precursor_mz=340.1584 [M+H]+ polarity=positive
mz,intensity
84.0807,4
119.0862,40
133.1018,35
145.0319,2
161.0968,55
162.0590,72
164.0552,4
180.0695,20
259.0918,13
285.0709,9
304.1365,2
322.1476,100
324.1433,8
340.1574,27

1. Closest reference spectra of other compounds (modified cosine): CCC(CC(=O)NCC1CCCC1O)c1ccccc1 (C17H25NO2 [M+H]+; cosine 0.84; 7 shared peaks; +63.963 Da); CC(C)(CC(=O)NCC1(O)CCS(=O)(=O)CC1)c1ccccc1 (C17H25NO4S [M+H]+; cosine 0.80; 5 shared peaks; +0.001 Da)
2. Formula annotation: C17H25NO4S
3. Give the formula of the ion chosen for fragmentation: C17H26NO4S+
4. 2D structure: CCc1ccc(CCC(=O)NCC2(O)CCS(=O)(=O)CC2)cc1
5. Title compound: 3-(4-ethylphenyl)-N-[(4-hydroxy-1,1-dioxo-1lambda6-thian-4-yl)methyl]propanamide
6. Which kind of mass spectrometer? Bruker timsTOF Pro 2
7. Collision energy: 20 eV
8. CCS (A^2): 177.7
